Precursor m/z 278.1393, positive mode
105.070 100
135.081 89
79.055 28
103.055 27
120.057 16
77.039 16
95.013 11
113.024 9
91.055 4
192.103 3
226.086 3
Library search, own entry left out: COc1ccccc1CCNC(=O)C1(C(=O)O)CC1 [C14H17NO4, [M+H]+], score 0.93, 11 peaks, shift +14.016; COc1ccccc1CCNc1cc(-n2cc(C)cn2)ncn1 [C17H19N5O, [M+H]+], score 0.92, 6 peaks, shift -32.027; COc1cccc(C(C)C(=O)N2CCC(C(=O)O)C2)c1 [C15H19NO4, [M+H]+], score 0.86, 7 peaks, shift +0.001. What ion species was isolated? [M+H]+. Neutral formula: C15H19NO4. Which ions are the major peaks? 135.081 C9H11O+; 105.070 C8H9+; 79.055 C6H7+. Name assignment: 1-{[2-(2-methoxyphenyl)ethyl](methyl)carbamoyl}cyclopropane-1-carboxylic acid. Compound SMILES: C(CN(C)C(=O)C1(C(=O)O)CC1)c1ccccc1OC. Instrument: Bruker timsTOF Pro 2. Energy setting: 40 eV. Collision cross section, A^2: 159.8.
